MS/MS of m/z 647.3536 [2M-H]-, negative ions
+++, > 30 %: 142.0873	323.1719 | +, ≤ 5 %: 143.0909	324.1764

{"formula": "C15H24N4O4", "smiles": "COCCn1cc(CNC(=O)N2CCC(C(=O)O)C(C)C2)cn1", "name": "1-({[1-(2-methoxyethyl)-1H-pyrazol-4-yl]methyl}carbamoyl)-3-methylpiperidine-4-carboxylic acid", "instrument": "Bruker timsTOF Pro 2", "collision_energy": "stepped 20/40/60 eV", "ccs": "247.2"}
